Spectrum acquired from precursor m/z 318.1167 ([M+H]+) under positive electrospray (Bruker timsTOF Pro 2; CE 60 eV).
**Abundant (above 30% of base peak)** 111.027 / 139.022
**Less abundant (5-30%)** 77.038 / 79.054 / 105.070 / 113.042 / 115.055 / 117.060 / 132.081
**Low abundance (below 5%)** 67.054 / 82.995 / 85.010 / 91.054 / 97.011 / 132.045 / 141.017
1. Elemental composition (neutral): C17H19NO3S
2. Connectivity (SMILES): Cc1scc(C(=O)Nc2ccc(CC(C)C(=O)O)cc2)c1C
